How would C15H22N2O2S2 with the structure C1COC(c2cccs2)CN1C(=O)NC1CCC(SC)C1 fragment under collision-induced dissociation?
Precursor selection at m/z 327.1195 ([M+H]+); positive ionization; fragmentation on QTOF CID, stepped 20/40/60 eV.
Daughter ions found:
170.0642 100 C8H12NOS+
125.0299 21 C6H7NS+
97.0109 15 C5H5S+
327.1203 14 C15H23N2O2S2+
111.0268 8 C6H7S+
134.0065 6 C7H4NS+
172.0607 6
67.0544 6 C5H7+
213.0698 6 C9H13N2O2S+
115.0579 6 C6H11S+
99.0265 6 C5H7S+
72.0446 5 C3H6NO+
279.1163 5 C14H19N2O2S+
150.0379 4 C8H8NS+
158.0640 4 C7H12NOS+
168.0486 4 C8H10NOS+
Ion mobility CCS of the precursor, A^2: 174.1
